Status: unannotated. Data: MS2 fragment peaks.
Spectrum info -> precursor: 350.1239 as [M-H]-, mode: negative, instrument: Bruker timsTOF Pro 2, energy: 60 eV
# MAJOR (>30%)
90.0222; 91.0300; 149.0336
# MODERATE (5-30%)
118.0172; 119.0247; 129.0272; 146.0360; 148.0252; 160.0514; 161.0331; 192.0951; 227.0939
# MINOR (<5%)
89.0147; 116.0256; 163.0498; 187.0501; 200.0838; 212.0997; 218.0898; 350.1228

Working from [M-H]-: M = 350.1239 + 1.0073 = 351.1312 Da.
Accurate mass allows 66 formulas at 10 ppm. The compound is C16H16F3N5O (+1.4 ppm, 10 rings plus double bonds).
Assigned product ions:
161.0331 C6H4F3N2-, loss of C10H11N3O
160.0514 C8H6N3O-, loss of C8H9F3N2
149.0336 C5H4F3N2-, loss of C11H11N3O
129.0272 C5H3F2N2-, loss of C11H12FN3O
91.0300 C5H3N2-, loss of C11H12F3N3O
Possible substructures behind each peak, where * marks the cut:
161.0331 *C(*)c1nc(C(F)(F)F)cn1C
149.0336 *c1nc(C(F)(F)F)cn1C
91.0300 *c1c[nH]c(C#N)c1
Assigned: 4-{3-[1-methyl-4-(trifluoromethyl)-1H-imidazol-2-yl]piperidine-1-carbonyl}-1H-pyrrole-2-carbonitrile / C16H16F3N5O / Cn1cc(C(F)(F)F)nc1C1CCCN(C(=O)c2c[nH]c(C#N)c2)C1
